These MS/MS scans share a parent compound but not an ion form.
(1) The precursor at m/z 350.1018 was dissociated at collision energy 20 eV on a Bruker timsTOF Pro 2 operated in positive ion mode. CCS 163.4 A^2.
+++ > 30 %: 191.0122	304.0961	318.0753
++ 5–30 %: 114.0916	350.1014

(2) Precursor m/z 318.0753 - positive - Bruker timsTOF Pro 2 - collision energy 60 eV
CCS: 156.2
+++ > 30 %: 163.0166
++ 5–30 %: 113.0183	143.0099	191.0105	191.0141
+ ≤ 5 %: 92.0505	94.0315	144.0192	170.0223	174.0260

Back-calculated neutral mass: 349.0945 from 350.1018 as [M+H]+; 349.0942 from 318.0753 as [M+H-CH3OH]+.
Question: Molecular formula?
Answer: C15H15F4NO4
Question: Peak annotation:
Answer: from the [M+H]+ precursor, 318.0753 C14H12F4NO3+, 304.0961 C14H14F4NO2+, 114.0916 C6H12NO+
Question: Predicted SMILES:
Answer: FC(F)(F)c1cc(F)ccc1C(=O)N1CCCC1(COC)C(=O)O
Question: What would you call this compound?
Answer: 1-[4-fluoro-2-(trifluoromethyl)benzoyl]-2-(methoxymethyl)pyrrolidine-2-carboxylic acid
